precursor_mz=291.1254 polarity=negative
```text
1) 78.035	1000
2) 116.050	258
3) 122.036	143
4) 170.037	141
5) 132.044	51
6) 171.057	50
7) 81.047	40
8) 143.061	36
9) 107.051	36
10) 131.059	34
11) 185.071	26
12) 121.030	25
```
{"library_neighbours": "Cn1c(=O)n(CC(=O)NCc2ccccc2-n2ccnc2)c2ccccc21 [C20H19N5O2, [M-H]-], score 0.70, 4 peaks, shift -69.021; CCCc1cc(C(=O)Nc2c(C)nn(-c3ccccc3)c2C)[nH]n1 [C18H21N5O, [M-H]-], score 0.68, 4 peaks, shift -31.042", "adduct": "[M-H]-", "formula": "C17H16N4O", "precursor_ion": "C17H15N4O-", "name": "N-[3-methyl-1-(2-methylphenyl)-1H-pyrazol-5-yl]pyridine-3-carboxamide", "smiles": "Cc1cc(NC(=O)c2cccnc2)n(-c2ccccc2C)n1", "instrument": "Bruker timsTOF Pro 2", "collision_energy": "60 eV", "ccs": "171.5"}
